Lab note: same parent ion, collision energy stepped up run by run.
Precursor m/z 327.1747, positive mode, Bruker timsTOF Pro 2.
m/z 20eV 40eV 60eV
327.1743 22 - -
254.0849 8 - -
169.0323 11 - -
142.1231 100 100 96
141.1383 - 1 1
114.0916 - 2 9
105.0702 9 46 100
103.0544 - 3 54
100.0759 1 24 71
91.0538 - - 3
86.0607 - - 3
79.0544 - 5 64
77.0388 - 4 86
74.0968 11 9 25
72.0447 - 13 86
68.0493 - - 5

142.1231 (C8H16NO+) dominates at low energy and 105.0702 (C8H9+) at high energy.
Ion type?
[M+H]+
Which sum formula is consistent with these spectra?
C16H26N2O3S
Report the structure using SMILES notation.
O=S(=O)(NCCCC(=O)N(CC)CC)c1ccc(C)cc1C
